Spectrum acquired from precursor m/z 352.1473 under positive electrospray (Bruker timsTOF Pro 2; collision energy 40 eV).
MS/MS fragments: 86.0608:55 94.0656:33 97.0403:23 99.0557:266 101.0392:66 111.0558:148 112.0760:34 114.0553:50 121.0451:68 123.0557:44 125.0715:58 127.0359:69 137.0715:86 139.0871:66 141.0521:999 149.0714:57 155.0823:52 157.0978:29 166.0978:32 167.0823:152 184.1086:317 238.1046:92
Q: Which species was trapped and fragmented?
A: [M+H]+
Q: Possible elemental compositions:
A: C8H21F3N7O3P (+1.3 ppm), C17H19F2N3O3 (+1.6 ppm), C9H24ClF2N7OS (-5.5 ppm); 66 CHNOPSFCl formulas within 10 ppm
Q: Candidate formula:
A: C17H19F2N3O3
Q: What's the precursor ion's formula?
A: C17H20F2N3O3+
Q: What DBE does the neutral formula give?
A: 9
Q: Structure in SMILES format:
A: Cn1cc(OC2COCC2NC(=O)CCc2cccc(F)c2F)cn1
Q: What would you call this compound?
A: 3-(2,3-difluorophenyl)-N-[(3S,4S)-4-[(1-methyl-1H-pyrazol-4-yl)oxy]oxolan-3-yl]propanamide
